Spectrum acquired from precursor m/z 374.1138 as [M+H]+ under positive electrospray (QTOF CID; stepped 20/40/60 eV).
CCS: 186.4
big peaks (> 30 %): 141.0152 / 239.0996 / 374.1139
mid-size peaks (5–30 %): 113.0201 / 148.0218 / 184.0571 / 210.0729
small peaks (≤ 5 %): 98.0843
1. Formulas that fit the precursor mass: C21H15N3O4 (+0.7 ppm), C19H17F2N3OS (+1.3 ppm), C11H21F5NO5P (-3.3 ppm), C13H20ClN7O2S (-6.0 ppm); 116 CHNOPSFCl formulas within 10 ppm
2. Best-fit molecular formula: C19H17F2N3OS
3. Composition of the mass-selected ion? C19H18F2N3OS+
4. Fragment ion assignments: 239.0996 C12H13F2N2O+; 210.0729 C11H10F2NO+; 184.0571 C9H8F2NO+; 148.0218 C8H6NS+; 141.0152 C7H3F2O+
5. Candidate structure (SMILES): O=C(c1ccc(F)cc1F)N1CCN(Cc2nc3ccccc3s2)CC1
